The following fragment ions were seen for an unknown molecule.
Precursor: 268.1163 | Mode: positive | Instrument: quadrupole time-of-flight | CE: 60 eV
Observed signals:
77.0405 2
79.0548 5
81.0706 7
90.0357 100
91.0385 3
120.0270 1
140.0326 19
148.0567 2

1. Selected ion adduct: [M+H]+
2. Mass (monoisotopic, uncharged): 267.1082
3. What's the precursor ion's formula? C11H17F3NO3+
4. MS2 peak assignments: 140.0326 C4H5F3NO+, 81.0706 C6H9+
5. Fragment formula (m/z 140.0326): C4H5F3NO+
6. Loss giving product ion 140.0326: C7H12O2
7. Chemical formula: C11H16F3NO3
8. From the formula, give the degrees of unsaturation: 3
9. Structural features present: carboxylic acid; amide; trifluoromethyl
10. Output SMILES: CN(CC(F)(F)F)C(=O)C1CCCC(C(=O)O)C1
